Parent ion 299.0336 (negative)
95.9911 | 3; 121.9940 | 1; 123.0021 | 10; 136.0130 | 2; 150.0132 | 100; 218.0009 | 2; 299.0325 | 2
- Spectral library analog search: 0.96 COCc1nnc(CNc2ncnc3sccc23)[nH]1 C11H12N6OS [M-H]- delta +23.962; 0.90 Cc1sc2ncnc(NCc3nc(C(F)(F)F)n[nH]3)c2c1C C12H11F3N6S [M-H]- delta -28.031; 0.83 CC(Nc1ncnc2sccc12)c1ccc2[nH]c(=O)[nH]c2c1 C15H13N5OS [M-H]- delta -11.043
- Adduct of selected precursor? [M-H]-
- Possible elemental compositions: C10H7F3N6S (+1.3 ppm), C7H14ClF4N2O2P (-2.9 ppm), C10H2F2N10 (-7.7 ppm); 69 CHNOPSFCl formulas within 10 ppm
- What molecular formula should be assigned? C10H7F3N6S
- Calculate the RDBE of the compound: 9
- Moieties: thiophene, pyrimidine, trifluoromethyl
- Assigned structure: FC(F)(F)c1n[nH]c(CNc2ncnc3sccc23)n1
- Identified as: N-{[3-(trifluoromethyl)-1H-1,2,4-triazol-5-yl]methyl}thieno[2,3-d]pyrimidin-4-amine
- Instrument: Bruker timsTOF Pro 2
- CE: 40 eV
- CCS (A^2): 161.1
